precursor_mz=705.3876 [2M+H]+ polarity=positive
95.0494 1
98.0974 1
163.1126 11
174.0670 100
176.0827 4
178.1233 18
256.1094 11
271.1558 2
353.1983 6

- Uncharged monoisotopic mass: 352.1899
- Top-ranked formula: C20H24N4O2
- Functional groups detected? amide, pyridine, piperidine, furan, pyrazole
- SMILES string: Cc1ccc(C2CC(C)CCN2C(=O)c2cnc3c(c2)c(C)nn3C)o1
- Instrument: Bruker timsTOF Pro 2
- Collision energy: 60 eV
- CCS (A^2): 267.6
